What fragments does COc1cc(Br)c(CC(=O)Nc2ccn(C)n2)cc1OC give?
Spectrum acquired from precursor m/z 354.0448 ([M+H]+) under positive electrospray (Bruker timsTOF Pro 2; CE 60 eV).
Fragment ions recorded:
| ProductMz | norm. int. |
| ---: | ---: |
| 77.0390 | 29 |
| 79.0548 | 28 |
| 96.0562 | 27 |
| 97.0633 | 26 |
| 98.0715 | 61 |
| 107.0495 | 100 |
| 135.0449 | 48 |
| 151.0757 | 28 |
| 184.9602 | 46 |
| 228.9862 | 44 |
